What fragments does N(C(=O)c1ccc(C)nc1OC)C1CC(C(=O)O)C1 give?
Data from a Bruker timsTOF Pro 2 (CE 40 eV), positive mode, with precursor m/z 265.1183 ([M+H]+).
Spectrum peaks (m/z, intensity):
LARGE, 30-100%	150.056	92.050
MEDIUM, 5-30%	120.045	94.066
SMALL, 0-5%	136.041	135.056	122.061
